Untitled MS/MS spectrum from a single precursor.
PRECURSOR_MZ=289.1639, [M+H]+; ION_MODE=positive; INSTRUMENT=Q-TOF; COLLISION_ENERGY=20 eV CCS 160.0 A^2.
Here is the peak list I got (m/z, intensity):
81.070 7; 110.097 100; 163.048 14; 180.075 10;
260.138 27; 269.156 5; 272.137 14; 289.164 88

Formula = C13H19F3N4
Smiles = c1c(C(F)(F)F)nn(C)c1CNC12CCCC1NCC2
